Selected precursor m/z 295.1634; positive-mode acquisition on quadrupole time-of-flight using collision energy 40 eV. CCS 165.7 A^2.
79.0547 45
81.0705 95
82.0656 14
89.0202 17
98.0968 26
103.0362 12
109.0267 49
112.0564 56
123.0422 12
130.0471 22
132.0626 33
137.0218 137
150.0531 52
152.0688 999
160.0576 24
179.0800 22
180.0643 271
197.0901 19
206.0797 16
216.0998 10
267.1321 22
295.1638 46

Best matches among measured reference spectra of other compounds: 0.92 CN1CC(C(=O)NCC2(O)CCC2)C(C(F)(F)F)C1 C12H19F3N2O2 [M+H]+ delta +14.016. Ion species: [M+H]+. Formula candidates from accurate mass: C15H25ClF2O (-0.3 ppm), C13H21F3N2O2 (+2.1 ppm), C18H24ClF (+3.6 ppm), C8H22N8O2S (-8.6 ppm); 19 CHNOPSFCl formulas within 10 ppm. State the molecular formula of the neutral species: C13H21F3N2O2. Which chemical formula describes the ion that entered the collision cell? C13H22F3N2O2+. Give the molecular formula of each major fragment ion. 180.0643 C7H9F3NO+; 152.0688 C6H9F3N+; 137.0218 C5H4F3O+. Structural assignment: FC(F)(F)C1CN(C)CC1C(=O)NCC1(CO)CCC1.
